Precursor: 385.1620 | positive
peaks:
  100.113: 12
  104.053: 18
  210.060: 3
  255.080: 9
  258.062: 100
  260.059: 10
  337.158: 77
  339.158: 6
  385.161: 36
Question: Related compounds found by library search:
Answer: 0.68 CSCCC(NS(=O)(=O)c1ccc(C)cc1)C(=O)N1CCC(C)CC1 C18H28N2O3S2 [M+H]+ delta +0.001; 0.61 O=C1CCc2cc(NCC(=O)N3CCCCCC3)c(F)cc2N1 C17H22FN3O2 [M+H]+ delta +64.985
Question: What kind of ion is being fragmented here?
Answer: [M+H]+
Question: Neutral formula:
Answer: C18H28N2O3S2
Question: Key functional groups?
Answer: amide; sulfonamide; thioether; benzene ring
Question: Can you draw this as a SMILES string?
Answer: C(=O)(NC1CCCCC1)C(CCSC)NS(=O)(=O)c1ccc(C)cc1
Question: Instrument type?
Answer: Bruker timsTOF Pro 2
Question: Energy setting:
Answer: 20 eV
Question: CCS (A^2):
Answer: 193.0
